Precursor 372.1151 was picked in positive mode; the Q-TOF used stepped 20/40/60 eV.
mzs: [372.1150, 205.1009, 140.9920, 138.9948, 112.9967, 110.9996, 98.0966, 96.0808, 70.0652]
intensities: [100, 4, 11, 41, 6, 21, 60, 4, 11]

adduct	[M+H]+
formula	C16H22ClN3O3S
smiles	C1CN(C)CCC1NS(=O)(=O)C1CN(C(=O)c2cccc(Cl)c2)C1
